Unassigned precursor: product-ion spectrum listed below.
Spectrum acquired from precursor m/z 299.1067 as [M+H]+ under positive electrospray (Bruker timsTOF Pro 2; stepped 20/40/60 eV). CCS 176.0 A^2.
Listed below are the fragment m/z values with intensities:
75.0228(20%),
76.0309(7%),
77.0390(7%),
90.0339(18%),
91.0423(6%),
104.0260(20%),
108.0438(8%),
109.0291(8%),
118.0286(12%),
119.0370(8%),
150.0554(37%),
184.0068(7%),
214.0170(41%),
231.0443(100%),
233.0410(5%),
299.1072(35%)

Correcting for [M+H]+, the parent compound comes out at 299.1067 - 1.0073 = 298.0994 Da.
Accurate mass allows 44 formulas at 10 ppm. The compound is C13H18N2O4S (+2.3 ppm, 6 rings plus double bonds).
Formulas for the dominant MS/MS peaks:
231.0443 C8H11N2O4S+, loss of C5H8
214.0170 C8H8NO4S+, loss of C5H11N
150.0554 C8H8NO2+, loss of C5H11NO2S
119.0370 C7H5NO+, loss of C6H14NO3S
118.0286 C7H4NO+, loss of C6H15NO3S
108.0438 C6H6NO+, loss of C7H13NO3S
104.0260 C7H4O+, loss of C6H15N2O3S
90.0339 C6H4N+, loss of C7H15NO4S
75.0228 C6H3+, loss of C7H16N2O4S
Substructure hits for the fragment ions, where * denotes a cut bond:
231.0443 *NS(=O)(=O)c1cccc(C(=O)NOC)c1
214.0170 *S(=O)(=O)c1cccc(C(=O)NOC)c1
150.0554 *c1cccc(C(=O)NOC)c1
119.0370 *NC(=O)c1cccc(*)c1
Candidate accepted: C1CCC(NS(=O)(=O)c2cccc(C(=O)NOC)c2)C1, C13H18N2O4S.
